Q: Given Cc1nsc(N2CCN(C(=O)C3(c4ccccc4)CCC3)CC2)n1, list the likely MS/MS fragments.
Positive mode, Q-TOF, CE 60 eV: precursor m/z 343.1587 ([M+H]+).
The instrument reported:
tall [>30%]	91.0543	103.0544
medium [5-30%]	77.0384	115.0546	116.0623	129.0703	131.0857
short [<5%]	128.0619
